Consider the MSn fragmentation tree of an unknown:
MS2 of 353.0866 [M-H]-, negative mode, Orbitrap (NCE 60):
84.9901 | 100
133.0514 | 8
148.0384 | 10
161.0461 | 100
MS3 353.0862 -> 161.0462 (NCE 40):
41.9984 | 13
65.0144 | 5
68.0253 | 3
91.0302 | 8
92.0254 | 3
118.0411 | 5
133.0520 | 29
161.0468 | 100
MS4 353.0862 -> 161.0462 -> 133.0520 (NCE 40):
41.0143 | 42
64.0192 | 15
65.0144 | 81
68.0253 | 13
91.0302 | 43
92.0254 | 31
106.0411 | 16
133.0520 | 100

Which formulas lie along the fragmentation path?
C15H12F3N4O3- -(C8H7F3O2)-> C7H5N4O- -(CO)-> C6H5N4-
Question: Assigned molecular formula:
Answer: C15H13F3N4O3
Question: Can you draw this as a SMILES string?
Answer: Cc1noc2ncnc(NC(CO)c3ccccc3OC(F)(F)F)c12
Question: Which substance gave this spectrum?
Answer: 2-({3-methyl-[1,2]oxazolo[5,4-d]pyrimidin-4-yl}amino)-2-[2-(trifluoromethoxy)phenyl]ethan-1-ol
